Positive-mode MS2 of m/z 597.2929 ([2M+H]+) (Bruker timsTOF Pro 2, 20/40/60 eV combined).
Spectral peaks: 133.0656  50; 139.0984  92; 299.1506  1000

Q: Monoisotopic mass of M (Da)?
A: 298.1430
Q: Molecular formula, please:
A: C16H18N4O2
Q: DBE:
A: 10
Q: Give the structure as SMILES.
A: Cc1nnc2n1CCN(C(=O)Cc1ccc3c(c1)CCO3)C2
Q: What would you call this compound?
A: 2-(2,3-dihydro-1-benzofuran-5-yl)-1-{3-methyl-5H,6H,7H,8H-[1,2,4]triazolo[4,3-a]pyrazin-7-yl}ethan-1-one
